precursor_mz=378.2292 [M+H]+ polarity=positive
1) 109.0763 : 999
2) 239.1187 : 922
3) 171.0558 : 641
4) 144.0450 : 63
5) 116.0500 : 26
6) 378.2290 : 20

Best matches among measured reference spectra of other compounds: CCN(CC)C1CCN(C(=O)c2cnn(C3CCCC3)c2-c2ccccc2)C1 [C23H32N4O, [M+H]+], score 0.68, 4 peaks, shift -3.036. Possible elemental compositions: C22H27N5O (+1.0 ppm), C21H32ClN3O (-3.9 ppm), C19H37ClNO2P (-8.3 ppm), C12H30F3N7OS (+9.2 ppm); 32 CHNOPSFCl formulas within 10 ppm. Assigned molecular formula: C22H27N5O. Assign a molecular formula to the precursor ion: C22H28N5O+. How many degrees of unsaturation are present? 12. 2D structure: Cc1c(CN(C)C(=O)c2cnn(C3CCCC3)c2-c2ccccc2)cnn1C. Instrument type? Bruker timsTOF Pro 2. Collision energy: stepped 20/40/60 eV. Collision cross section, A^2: 197.9.
